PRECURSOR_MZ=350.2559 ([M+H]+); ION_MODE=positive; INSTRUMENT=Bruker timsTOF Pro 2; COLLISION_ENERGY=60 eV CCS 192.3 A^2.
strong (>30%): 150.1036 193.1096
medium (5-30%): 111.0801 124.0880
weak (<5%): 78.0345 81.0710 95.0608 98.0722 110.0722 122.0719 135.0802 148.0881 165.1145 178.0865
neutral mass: 349.2478
precursor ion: C18H32N5O2+
formula: C18H31N5O2
rdbe: 6
smiles: CCc1nc2n(n1)CC(NC(=O)NCC(C)(O)C1CCCCC1)CC2
